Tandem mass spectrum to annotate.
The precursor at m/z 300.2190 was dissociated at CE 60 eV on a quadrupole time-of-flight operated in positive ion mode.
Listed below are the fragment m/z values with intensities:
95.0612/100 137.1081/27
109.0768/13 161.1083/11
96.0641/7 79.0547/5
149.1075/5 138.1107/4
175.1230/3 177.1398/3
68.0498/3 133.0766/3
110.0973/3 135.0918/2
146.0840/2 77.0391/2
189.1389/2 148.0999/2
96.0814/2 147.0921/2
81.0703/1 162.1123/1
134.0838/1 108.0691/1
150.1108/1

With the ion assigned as [M+H]+, the free molecule has mass 300.2190 - 1.0073 = 299.2117.
Within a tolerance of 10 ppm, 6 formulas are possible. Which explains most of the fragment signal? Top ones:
C14H26FN5O -1.4 ppm, 84%
C17H25N5 +2.4 ppm, 93%
C16H30ClN3 -3.7 ppm, 76%
C14H29N5S -8.8 ppm, 82%
best_formula=C17H25N5 ppm_error=+2.4 rdbe=8
Product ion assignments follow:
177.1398 C11H17N2+, loss of C6H9N3
175.1230 C11H15N2+, loss of C6H11N3
161.1083 C10H13N2+, loss of C7H13N3
149.1075 C9H13N2+, loss of C8H13N3
137.1081 C8H13N2+, loss of C9H13N3
109.0768 C6H9N2+, loss of C11H17N3
95.0612 C5H7N2+, loss of C12H19N3
Cleaved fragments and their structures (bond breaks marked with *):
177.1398 *CCC(*)c1nc2c(n1C)CCCC2
175.1230 *CCC(*)c1nc2c(n1C)CCCC2
161.1083 *CC(*)c1nc2c(n1C)CCCC2
149.1075 *C(*)c1nc2c(n1C)CCCC2
So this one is 1-methyl-2-{1-[(1-methyl-1H-pyrazol-5-yl)methyl]pyrrolidin-2-yl}-4,5,6,7-tetrahydro-1H-1,3-benzodiazole, C17H25N5, with SMILES Cn1nccc1CN1CCCC1c1nc2c(n1C)CCCC2.
